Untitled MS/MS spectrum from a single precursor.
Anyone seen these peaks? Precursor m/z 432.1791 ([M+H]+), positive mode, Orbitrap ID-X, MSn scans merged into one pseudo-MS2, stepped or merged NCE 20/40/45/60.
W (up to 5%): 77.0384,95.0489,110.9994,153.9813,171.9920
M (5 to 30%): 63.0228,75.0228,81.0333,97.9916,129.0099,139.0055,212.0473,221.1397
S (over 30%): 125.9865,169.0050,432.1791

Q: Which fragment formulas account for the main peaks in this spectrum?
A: 169.0050 C8H6ClO2+; 129.0099 C6H6ClO+; 75.0228 C6H3+
Q: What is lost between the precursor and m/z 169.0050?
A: C13H21N5O
Q: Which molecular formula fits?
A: C21H26ClN5O3
Q: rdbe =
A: 11
Q: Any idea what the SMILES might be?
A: COc1ccc(Cl)cc1C(=O)N1CCN(c2nc(C)cc(N3CCOCC3)n2)CC1
Q: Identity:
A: 4-{2-[4-(5-chloro-2-methoxybenzoyl)piperazin-1-yl]-6-methylpyrimidin-4-yl}morpholine
